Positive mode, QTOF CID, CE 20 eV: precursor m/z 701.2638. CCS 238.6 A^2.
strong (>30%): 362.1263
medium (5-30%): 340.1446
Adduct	[2M+Na]+
Neutral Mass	339.1365
Formula	C14H21N5O3S
Precursor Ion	C28H42N10NaO6S2+
